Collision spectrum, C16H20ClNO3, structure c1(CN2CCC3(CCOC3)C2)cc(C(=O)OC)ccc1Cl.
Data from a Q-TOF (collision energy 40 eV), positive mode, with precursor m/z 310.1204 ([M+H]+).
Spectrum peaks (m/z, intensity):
183.0215 100 C9H8ClO2+
153.0108 36 C8H6ClO+
125.0160 10 C7H6Cl+
126.0920 4 C7H12NO+
97.0650 2 C6H9O+
310.1205 2 C16H21ClNO3+
CCS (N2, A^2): 173.5
